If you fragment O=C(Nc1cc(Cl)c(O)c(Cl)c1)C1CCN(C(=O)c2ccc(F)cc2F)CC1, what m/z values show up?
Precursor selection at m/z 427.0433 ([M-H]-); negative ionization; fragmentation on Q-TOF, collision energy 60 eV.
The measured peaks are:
# strong [> 30 %]
93.0145 174.9599
# medium [5–30 %]
111.9947 113.0204 138.9820 201.9461
# weak [≤ 5 %]
160.9539
CCS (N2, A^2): 201.6
